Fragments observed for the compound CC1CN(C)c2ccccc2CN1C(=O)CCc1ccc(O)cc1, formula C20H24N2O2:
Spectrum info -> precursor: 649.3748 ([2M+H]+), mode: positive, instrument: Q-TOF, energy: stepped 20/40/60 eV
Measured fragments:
107.049 (2) "C7H7O+"
160.113 (29) "C11H14N+"
177.140 (16) "C11H17N2+"
206.118 (35) "C12H16NO2+"
325.191 (100) "C20H25N2O2+"
Ion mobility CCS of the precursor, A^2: 250.4
